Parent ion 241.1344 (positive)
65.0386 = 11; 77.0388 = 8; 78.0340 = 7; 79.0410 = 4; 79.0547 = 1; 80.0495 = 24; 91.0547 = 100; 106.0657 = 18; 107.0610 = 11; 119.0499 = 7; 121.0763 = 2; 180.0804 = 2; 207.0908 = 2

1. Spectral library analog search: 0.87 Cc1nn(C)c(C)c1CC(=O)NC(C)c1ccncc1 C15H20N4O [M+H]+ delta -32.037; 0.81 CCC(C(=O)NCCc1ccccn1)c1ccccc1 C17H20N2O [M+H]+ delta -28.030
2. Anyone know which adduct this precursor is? [M+H]+
3. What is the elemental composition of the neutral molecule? C15H16N2O
4. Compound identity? 3-methyl-N-[1-(pyridin-3-yl)ethyl]benzamide
5. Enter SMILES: Cc1cccc(C(=O)NC(C)c2cccnc2)c1
6. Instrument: Bruker timsTOF Pro 2
7. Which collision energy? 60 eV
8. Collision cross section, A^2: 164.0
